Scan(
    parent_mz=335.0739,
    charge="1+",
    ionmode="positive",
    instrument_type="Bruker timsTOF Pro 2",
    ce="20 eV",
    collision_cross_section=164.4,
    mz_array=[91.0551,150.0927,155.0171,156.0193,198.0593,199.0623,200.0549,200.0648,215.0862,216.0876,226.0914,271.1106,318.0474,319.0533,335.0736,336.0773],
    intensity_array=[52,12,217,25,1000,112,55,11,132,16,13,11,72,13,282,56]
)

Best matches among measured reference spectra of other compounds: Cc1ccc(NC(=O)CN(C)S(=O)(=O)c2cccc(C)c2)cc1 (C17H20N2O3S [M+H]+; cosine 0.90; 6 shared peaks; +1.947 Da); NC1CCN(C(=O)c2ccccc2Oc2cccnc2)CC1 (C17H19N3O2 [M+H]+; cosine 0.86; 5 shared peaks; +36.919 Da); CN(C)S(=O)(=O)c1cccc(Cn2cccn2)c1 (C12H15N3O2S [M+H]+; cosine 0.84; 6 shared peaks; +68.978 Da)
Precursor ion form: [M+H]+
Formula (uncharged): C12H18N2O5S2
Exercise: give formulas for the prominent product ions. 318.0474 C12H16NO5S2+; 198.0593 C9H12NO2S+; 155.0171 C7H7O2S+; 91.0551 C7H7+
Motif-indicating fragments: 91.0551 = benzyl/tropylium
What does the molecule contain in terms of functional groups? amide, sulfone, sulfonamide, benzene ring
Molecular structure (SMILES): CC(C(N)=O)S(=O)(=O)Cc1cccc(S(=O)(=O)N(C)C)c1
